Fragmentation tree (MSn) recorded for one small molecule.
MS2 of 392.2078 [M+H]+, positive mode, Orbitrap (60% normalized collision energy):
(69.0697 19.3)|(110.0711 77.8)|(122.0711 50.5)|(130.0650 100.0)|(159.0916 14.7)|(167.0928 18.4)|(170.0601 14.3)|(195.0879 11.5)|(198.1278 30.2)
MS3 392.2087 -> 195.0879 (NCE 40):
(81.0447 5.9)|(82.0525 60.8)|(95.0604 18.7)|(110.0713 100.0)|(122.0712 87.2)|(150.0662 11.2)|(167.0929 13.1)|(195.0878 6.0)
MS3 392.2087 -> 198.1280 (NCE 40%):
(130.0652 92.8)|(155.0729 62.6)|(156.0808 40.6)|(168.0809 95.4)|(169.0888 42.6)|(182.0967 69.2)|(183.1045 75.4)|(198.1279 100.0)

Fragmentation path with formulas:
C22H26N5O2+ -(C14H15N)-> C8H11N4O2+
C22H26N5O2+ -(C8H10N4O2)-> C14H16N+
Q: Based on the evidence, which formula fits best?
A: C22H25N5O2
Q: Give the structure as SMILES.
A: CC(C)(C=C)C12CC3C(=O)NC(Cc4cnc[nH]4)C(=O)N3C1Nc1ccccc12
Q: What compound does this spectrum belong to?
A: 3,12-Dihydroroquefortine
